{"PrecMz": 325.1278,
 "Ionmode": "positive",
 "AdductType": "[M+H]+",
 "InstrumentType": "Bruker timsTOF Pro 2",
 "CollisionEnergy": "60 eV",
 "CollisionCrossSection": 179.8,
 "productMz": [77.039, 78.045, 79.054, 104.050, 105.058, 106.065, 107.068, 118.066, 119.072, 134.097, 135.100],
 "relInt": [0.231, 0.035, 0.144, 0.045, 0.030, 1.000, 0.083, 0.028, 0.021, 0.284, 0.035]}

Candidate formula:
C17H16N4O3
Best-matching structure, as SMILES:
CCN(Cc1nc(-c2cccc([N+](=O)[O-])c2)no1)c1ccccc1
